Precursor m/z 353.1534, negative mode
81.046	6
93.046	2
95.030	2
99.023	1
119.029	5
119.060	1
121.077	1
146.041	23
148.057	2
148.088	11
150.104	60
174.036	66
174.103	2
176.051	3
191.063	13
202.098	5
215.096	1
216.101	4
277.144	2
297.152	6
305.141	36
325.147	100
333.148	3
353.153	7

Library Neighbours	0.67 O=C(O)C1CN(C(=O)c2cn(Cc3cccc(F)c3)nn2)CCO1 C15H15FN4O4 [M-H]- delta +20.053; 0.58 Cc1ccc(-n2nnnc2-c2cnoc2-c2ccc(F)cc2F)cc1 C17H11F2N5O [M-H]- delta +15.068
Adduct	[M-H]-
Neutral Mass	354.1604
Formula	C18H19FN6O
Precursor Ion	C18H18FN6O-
Neutral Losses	FH (hydrogen fluoride) to 333.148
Groups	amide; benzene ring; piperidine; pyrazole; aryl fluoride
Smiles	O=C(c1cn(Cc2cccc(F)c2)nn1)N1CCCC(c2ccn[nH]2)C1
Instrument	Bruker timsTOF Pro 2
Collision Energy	stepped 20/40/60 eV
Ccs	181.2
